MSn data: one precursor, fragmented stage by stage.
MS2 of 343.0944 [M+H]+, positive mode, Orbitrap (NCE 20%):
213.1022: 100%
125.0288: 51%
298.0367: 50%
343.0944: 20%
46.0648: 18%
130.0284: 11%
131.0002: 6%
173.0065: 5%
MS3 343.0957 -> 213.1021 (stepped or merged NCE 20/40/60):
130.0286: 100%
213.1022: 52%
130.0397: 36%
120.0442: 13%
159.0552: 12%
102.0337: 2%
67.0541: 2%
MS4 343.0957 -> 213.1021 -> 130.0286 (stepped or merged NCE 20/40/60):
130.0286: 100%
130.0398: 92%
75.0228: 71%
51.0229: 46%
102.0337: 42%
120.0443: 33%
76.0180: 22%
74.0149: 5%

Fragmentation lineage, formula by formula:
C17H16ClN4O2+ -(C4H3ClN2O)-> C13H13N2O+ -(C5H9N)-> C8H4NO+
Formula: C17H15ClN4O2
Smiles: N#Cc1cccc(C(=O)N2CCC(Oc3ncc(Cl)cn3)CC2)c1
